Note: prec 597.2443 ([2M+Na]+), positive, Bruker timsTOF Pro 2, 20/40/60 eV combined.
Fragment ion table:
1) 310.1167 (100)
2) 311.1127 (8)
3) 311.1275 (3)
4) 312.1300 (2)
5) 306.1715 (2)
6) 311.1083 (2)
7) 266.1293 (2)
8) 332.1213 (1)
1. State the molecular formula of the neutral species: C15H17N3O3
2. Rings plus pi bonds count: 9
